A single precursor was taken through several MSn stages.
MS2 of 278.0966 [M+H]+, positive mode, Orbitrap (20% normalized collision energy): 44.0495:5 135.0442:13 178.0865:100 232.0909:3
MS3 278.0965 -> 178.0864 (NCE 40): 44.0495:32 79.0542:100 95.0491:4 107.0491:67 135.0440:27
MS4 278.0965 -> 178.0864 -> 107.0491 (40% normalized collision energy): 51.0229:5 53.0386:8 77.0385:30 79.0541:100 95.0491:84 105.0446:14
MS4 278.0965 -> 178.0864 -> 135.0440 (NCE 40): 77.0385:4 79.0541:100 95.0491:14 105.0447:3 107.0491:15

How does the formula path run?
C13H16N3O2S+ -(C3H4N2S)-> C10H12NO2+ -(C3H5NO)-> C7H7O+
C13H16N3O2S+ -(C3H4N2S)-> C10H12NO2+ -(C2H5N)-> C8H7O2+
- Which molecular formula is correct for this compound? C13H15N3O2S
- Candidate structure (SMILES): Cc1nnc(CN(C)C(C(=O)O)c2ccccc2)s1
